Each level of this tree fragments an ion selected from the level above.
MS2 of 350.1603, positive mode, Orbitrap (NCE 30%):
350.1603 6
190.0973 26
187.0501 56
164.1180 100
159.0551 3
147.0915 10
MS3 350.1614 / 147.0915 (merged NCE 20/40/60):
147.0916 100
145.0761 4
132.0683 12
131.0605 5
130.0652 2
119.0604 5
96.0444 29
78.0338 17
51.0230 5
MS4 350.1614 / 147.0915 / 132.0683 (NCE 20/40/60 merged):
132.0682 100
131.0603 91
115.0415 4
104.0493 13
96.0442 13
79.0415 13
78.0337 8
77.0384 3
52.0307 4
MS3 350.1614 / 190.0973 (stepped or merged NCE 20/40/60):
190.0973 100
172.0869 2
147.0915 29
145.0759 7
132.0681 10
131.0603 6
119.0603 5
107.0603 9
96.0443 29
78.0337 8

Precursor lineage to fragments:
C19H20N5O2+, minus C10H9N3O2 gives C9H11N2+, minus CH3 gives C8H8N2+
C19H20N5O2+, minus C9H8N2O gives C10H12N3O+
1. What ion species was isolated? [M+H]+
2. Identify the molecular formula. C19H19N5O2
3. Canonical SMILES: O=C(Cc1n[nH]c(=O)c2ccccc12)NC1CCN(c2ccccn2)C1
